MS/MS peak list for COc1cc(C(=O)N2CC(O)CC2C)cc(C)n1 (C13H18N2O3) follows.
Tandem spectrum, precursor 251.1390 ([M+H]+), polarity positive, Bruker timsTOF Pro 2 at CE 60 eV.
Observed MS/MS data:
mz,intensity
63.0234,285
65.0386,119
77.0383,173
80.0495,487
82.0649,88
90.0343,276
91.0416,425
92.0494,353
93.0570,129
94.0656,206
104.0497,119
108.0452,368
122.0606,74
123.0682,999
136.0400,79
148.0637,63
CCS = 160.8
